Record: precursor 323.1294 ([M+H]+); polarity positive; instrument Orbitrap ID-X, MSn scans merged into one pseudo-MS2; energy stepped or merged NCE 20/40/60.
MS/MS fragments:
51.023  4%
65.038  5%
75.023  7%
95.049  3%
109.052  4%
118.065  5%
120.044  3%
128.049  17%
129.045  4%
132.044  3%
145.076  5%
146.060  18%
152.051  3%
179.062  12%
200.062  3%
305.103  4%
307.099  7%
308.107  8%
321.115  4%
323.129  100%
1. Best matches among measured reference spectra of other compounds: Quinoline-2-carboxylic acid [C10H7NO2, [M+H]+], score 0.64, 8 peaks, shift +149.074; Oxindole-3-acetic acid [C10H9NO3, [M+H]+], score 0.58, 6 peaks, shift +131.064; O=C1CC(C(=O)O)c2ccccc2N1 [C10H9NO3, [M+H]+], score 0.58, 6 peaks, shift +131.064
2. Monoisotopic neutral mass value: 322.1230
3. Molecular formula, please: C18H15FN4O
4. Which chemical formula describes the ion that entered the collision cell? C18H16FN4O+
5. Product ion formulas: 308.107 C17H13FN4O+, 307.099 C17H12FN4O+, 118.065 C8H8N+, 75.023 C6H3+, 65.038 C5H5+
6. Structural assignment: Oc1ccc(Nc2nc(N3CCc4ccccc43)ncc2F)cc1
